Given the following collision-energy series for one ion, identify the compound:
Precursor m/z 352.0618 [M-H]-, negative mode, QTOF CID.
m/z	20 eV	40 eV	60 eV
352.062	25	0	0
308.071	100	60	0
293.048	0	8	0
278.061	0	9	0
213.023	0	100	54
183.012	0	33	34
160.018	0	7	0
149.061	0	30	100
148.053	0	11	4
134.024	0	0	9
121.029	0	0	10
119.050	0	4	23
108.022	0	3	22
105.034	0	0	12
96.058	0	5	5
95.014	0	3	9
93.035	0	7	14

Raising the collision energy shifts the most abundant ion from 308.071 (C13H14N3O4S-) to 149.061 (C9H9O2-).
1. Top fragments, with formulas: 308.071 C13H14N3O4S-; 213.023 C9H9O4S-; 183.012 C8H7O3S-; 149.061 C9H9O2-; 119.050 C8H7O-; 108.022 C4H2N3O-; 105.034 C7H5O-; 93.035 C6H5O-
2. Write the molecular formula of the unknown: C14H15N3O6S
3. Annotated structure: Cn1ncc(NS(=O)(=O)c2ccc3c(c2)OCCCO3)c1C(=O)O
4. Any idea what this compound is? 4-(3,4-dihydro-2H-1,5-benzodioxepine-7-sulfonamido)-1-methyl-1H-pyrazole-5-carboxylic acid
